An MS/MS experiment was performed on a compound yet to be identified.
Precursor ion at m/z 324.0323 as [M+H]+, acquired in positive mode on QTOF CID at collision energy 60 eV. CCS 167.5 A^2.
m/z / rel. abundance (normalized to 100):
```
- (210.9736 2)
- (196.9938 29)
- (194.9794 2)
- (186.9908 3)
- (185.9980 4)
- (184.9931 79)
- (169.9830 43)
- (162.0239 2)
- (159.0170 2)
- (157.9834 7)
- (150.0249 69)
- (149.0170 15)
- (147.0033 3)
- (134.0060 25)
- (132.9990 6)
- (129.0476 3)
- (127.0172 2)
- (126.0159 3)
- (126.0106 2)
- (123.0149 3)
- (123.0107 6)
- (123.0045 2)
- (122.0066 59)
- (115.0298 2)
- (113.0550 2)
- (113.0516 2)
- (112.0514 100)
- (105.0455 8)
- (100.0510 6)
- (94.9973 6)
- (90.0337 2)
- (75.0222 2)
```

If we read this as [M+H]+, the neutral should be 324.0323 - 1.0073 = 323.0250 Da.
Elemental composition C12H10ClN5O2S (+2.0 ppm, RDBE 10), picked from 83 formulas within 10 ppm.
Taking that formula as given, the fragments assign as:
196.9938 C8H6ClN2S+, loss of C4H5N3O2
184.9931 C7H6ClN2S+, loss of C5H5N3O2
169.9830 C7H5ClNS+, loss of C5H6N4O2
150.0249 C7H6N2S+, loss of C5H5ClN3O2
149.0170 C7H5N2S+, loss of C5H6ClN3O2
134.0060 C7H4NS+, loss of C5H7ClN4O2
112.0514 C4H6N3O+, loss of C8H5ClN2OS
With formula C12H10ClN5O2S, the structure that explains the spectrum is Cn1cnn(CC(=O)Nc2nc3c(Cl)cccc3s2)c1=O.
